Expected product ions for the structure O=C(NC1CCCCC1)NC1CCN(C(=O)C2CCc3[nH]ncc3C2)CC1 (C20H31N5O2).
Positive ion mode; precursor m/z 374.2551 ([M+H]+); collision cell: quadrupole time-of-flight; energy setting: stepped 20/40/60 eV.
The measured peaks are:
strong (>30%): 121.077 249.172 374.257
medium (5-30%): 84.081 101.108 149.072 275.152
weak (<5%): 94.066
